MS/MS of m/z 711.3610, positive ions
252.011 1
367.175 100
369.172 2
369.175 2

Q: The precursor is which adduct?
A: [2M+Na]+
Q: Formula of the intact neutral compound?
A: C18H24N4O3
Q: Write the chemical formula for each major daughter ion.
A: 367.175 C18H24N4NaO3+
Q: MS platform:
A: Bruker timsTOF Pro 2
Q: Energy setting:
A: 20 eV
Q: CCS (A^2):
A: 246.3
